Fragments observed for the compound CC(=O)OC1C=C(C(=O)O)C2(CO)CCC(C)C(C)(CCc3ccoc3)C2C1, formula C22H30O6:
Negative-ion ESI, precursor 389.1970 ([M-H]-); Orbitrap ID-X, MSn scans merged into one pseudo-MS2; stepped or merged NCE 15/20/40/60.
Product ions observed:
TALL, >30%: 329.1737 [C20H25O4-], 299.1635 [C19H23O3-]
MEDIUM, 5-30%: 389.1943 [C22H29O6-], 255.1743 [C18H23O-]
SHORT, <5%: 311.1635 [C20H23O3-], 253.1587 [C18H21O-], 161.0608 [C10H9O2-], 117.0709 [C9H9-], 59.0135 [C2H3O2-]
